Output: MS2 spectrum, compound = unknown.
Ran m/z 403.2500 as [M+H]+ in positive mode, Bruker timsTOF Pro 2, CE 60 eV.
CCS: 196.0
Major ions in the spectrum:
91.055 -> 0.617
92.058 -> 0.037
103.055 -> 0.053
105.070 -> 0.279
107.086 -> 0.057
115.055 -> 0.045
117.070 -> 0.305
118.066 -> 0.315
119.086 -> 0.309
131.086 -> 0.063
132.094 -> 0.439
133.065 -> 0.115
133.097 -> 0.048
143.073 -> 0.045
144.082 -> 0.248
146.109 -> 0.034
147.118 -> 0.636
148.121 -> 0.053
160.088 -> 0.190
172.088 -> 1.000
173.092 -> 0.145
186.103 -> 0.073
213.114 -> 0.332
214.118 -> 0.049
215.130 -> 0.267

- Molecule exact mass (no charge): 402.2420
- What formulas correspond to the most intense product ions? 213.114 C12H13N4+, 172.088 C10H10N3+, 147.118 C11H15+, 132.094 C10H12+, 119.086 C9H11+, 118.066 C8H8N+, 117.070 C9H9+, 91.055 C7H7+
- Loss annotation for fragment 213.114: C13H18O
- Signature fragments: 91.055 = benzyl/tropylium
- Identify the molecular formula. C25H30N4O
- Unsaturation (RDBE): 13
- What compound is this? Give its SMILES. CC(C)(C)c1ccc(CCC(=O)N2CCn3c(Cc4ccccc4)nnc3C2)cc1
- What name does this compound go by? 1-{3-benzyl-5H,6H,7H,8H-[1,2,4]triazolo[4,3-a]pyrazin-7-yl}-3-(4-tert-butylphenyl)propan-1-one
